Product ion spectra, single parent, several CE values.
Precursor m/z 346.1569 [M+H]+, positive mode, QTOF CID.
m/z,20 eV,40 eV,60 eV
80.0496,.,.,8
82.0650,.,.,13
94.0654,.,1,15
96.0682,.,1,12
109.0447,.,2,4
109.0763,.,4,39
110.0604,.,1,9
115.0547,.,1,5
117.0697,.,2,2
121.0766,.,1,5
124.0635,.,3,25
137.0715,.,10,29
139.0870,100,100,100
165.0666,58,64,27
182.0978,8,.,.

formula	C18H20FN3O3
smiles	Cc1ccn(C)c(=O)c1NC(=O)NCc1cccc(OC2CC2)c1F
